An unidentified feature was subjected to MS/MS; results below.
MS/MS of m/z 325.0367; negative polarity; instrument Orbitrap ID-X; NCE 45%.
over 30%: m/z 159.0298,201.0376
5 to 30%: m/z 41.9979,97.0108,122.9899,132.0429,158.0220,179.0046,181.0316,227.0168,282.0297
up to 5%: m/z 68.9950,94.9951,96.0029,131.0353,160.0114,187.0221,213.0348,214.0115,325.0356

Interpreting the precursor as [M-H]- gives M = 325.0367 + 1.0073, i.e. 326.0440 Da.
For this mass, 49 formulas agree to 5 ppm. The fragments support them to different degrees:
C10H7F5N4O3 +0.4 ppm, 91%
C11H11F4N2O3P -1.1 ppm, 91%
C10H10N6O5S +2.0 ppm, 85%
C13H9F3N4OS -2.9 ppm, 100%
Since C13H9F3N4OS explains more fragment intensity than any rival, it was chosen (-2.9 ppm, RDBE 10).
The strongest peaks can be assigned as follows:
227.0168 C8H2F3N4O-, loss of C5H6S
132.0429 C6H4N4-, loss of C7H4F3OS
122.9899 C6H3OS-, loss of C7H5F3N4
97.0108 C5H5S-, loss of C8H3F3N4O
41.9979 CNO-, loss of C12H8F3N3S; cyanate
Pieces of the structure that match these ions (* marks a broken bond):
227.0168 *C(=O)Nc1cnc2cc(C(F)(F)F)nn2c1
132.0429 *Nc1cnc2cc(*)nn2c1
122.9899 *C(=O)Cc1cccs1
97.0108 *Cc1cccs1
Record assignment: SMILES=c1(C(F)(F)F)cc2ncc(NC(=O)Cc3cccs3)cn2n1; formula=C13H9F3N4OS
